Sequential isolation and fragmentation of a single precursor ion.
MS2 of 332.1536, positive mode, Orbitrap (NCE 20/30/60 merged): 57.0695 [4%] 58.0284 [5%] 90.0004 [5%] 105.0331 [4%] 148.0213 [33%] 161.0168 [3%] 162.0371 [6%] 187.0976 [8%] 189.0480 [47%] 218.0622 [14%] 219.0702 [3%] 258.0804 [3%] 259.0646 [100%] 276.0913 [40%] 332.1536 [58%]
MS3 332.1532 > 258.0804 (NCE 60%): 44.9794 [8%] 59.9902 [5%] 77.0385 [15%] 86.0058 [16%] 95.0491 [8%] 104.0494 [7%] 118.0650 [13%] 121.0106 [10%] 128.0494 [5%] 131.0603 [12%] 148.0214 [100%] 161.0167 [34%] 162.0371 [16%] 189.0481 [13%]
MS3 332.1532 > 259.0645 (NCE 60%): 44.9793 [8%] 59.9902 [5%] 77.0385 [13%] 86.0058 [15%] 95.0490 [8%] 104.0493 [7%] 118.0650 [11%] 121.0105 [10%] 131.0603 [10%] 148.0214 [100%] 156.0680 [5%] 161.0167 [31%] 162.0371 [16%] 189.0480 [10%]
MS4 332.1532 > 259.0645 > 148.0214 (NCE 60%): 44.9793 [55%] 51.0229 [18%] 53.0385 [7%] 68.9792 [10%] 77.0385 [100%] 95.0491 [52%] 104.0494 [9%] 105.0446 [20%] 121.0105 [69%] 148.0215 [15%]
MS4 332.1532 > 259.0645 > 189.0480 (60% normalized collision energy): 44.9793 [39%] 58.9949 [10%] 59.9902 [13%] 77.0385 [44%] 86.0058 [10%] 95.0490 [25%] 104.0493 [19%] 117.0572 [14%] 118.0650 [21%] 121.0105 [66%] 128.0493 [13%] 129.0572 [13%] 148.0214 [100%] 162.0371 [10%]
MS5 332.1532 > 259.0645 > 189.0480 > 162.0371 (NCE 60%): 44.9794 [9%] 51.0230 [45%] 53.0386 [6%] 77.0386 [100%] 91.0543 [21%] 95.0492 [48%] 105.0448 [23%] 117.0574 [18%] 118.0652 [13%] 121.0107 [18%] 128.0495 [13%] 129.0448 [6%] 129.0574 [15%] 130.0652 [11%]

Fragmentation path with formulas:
C16H22N5OS+ -(C4H10O)-> C12H12N5S+
C16H22N5OS+ -(C4H11N)-> C12H11N4OS+
- Precursor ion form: [M+H]+
- Chemical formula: C16H21N5OS
- Give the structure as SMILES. CC(C)(C)NC(=O)CSc1nnc2n1CCN2c1ccccc1
